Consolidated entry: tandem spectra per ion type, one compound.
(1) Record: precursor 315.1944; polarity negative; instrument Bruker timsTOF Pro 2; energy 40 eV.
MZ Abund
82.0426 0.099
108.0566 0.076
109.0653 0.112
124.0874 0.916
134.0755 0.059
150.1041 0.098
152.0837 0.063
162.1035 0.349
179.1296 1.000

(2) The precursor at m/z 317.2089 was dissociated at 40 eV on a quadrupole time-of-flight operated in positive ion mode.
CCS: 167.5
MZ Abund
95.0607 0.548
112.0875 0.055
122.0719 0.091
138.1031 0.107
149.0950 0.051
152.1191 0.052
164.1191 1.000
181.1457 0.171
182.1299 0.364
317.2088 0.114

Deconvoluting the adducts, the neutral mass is 316.2017 from 315.1944 as [M-H]-, 316.2016 from 317.2089 as [M+H]+.
1. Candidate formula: C16H24N6O
2. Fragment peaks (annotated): from the [M-H]- precursor, 179.1296 C9H15N4-, 162.1035 C9H12N3-, 124.0874 C6H10N3-, 109.0653 C7H9O-, 82.0426 C3H4N3-
3. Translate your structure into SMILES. CC(C)c1nnc2n1CC(NC(=O)CCc1cnn(C)c1)CC2
